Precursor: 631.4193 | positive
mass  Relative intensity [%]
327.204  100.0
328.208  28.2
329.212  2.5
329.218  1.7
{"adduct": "[2M+Na]+", "formula": "C18H28N2O2", "instrument": "Bruker timsTOF Pro 2", "collision_energy": "20 eV", "ccs": "258.9"}
